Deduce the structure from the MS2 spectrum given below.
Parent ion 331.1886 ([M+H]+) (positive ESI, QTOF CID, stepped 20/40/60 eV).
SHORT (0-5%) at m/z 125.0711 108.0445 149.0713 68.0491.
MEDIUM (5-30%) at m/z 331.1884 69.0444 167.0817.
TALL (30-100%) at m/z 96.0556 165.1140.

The [M+H]+ assignment implies a neutral mass of 331.1886 - 1.0073 = 330.1813 Da.
Of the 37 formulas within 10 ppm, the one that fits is C16H22N6O2 (+2.7 ppm, RDBE 9).
Breaking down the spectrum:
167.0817 C8H11N2O2+, loss of C8H12N4
165.1140 C8H13N4+, loss of C8H10N2O2
125.0711 C6H9N2O+, loss of C10H14N4O
108.0445 C6H6NO+, loss of C10H17N5O
96.0556 C4H6N3+, loss of C12H17N3O2
Identified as CC(=O)NCc1cc(OC2CCN(Cc3cnn(C)n3)C2)ccn1 (molecular formula C16H22N6O2).
